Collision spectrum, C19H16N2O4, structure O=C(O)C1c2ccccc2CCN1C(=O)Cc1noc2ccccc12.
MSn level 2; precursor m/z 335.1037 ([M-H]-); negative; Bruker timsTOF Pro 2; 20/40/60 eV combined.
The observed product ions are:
116.050 14
118.029 100
130.030 10
143.059 15
174.046 11
185.072 19
247.126 16
291.112 36
CCS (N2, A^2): 267.0
